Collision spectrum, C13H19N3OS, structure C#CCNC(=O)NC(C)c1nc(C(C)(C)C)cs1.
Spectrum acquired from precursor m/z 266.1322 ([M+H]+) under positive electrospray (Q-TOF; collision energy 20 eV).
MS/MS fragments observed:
- high: 168.085 [C9H14NS+]
- mid: 170.081	185.111 [C9H17N2S+]	211.090 [C10H15N2OS+]	266.132 [C13H20N3OS+]
Ion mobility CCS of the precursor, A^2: 161.2
